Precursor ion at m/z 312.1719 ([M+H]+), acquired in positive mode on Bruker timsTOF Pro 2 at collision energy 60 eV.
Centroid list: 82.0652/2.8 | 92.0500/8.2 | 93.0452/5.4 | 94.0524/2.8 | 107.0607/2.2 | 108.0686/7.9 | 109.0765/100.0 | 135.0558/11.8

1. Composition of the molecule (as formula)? C18H21N3O2
2. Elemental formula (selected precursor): C18H22N3O2+
3. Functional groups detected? urea, benzene ring, pyridine
4. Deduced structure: Cc1cnccc1NC(=O)NCc1ccccc1OC1CCC1
